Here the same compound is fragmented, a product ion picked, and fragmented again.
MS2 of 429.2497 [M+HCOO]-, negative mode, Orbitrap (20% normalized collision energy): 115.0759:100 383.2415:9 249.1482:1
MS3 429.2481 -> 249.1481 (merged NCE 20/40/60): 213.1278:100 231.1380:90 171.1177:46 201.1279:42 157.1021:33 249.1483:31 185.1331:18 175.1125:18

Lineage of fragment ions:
C22H37O8- -(C7H16O5)-> C15H21O3-
Formula: C21H36O6
Smiles: CCCCCC(=O)OC1C=C(CO)C(O)(CO)C2(C)C(O)CCC(C)(C)C12
Name: Nanangenine G
